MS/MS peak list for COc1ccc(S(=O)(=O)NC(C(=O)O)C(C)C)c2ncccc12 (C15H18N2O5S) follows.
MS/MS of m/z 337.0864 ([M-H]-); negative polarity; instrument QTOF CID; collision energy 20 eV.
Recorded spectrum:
minor:
174.0556
moderate:
237.0342 / 158.0614 / 293.0974
major:
222.0230 / 337.0875
